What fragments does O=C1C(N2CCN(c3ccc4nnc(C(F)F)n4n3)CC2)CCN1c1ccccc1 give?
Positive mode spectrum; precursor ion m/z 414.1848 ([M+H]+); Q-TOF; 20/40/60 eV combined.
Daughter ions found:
strong (>30%): 414.186 [C20H22F2N7O+]
medium (5-30%): 84.069 [C4H8N2+] 106.066 158.061 [C10H8NO+] 281.133 [C12H15F2N6+] 346.178
weak (<5%): 83.062 [C4H7N2+] 123.037 151.043 160.076 [C10H10NO+] 171.048 [C6H5F2N4+] 201.103 [C12H13N2O+] 212.075 [C8H8F2N5+] 238.089 [C10H10F2N5+] 295.156 394.179 [C20H21FN7O+]
